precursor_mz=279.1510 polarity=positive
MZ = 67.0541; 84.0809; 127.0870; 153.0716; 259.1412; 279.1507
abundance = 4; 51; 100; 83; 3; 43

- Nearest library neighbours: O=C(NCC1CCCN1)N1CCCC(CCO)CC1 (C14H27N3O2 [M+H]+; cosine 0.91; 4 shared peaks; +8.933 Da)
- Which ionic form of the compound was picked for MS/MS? [M+H-CH3OH]+
- Neutral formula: C16H23FN2O3
- Rings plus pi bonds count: 6
- Detected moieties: methoxy, urea, benzene ring, aryl fluoride
- Structure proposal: COc1cc(C(C)NC(=O)NCC2(OC)CCC2)ccc1F
- Can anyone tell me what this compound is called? 1-[1-(4-fluoro-3-methoxyphenyl)ethyl]-3-[(1-methoxycyclobutyl)methyl]urea
- Instrument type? Bruker timsTOF Pro 2
- CE: 20 eV
- CCS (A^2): 165.3
